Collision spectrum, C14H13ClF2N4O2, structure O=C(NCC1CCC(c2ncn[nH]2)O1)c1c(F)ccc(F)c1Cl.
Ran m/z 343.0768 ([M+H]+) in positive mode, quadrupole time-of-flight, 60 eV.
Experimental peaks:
{"mz": [80.0506, 92.0507, 96.0566, 96.9848, 98.0358, 107.0611, 108.0567, 112.0128, 122.0720, 134.0721, 146.9816, 174.9782],
 "rel": [4, 4, 2, 8, 3, 4, 8, 4, 2, 10, 51, 100],
 "ann": ["", "", "", "", "", "", "", "", "", "", "C6H2ClF2+", ""]}
